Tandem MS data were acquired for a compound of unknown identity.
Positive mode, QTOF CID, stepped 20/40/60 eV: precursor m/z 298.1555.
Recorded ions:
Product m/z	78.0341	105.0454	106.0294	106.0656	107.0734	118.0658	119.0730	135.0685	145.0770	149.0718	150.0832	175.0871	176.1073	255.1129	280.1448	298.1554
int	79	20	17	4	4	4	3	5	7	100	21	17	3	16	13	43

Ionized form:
[M+H]+
Parent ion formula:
C17H20N3O2+
Write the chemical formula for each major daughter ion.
149.0718 C8H9N2O+, 105.0454 C6H5N2+, 78.0341 C5H4N+
Q: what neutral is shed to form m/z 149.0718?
C9H11NO
Composition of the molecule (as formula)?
C17H19N3O2
SMILES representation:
c1(C(=O)N2CCN(c3cccc(OC)c3)CC2)ccccn1
